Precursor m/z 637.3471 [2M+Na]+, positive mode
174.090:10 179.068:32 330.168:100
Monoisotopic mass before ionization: 307.1784. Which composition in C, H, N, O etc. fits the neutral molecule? C17H25NO4. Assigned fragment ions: 330.168 C17H25NNaO4+; 179.068 C8H12NaO3+; 174.090 C9H13NNaO+. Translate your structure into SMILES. CCOc1cc(NC(=O)CC(CC)(CC)C(=O)O)ccc1C. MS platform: Bruker timsTOF Pro 2. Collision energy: 40 eV. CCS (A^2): 249.6.
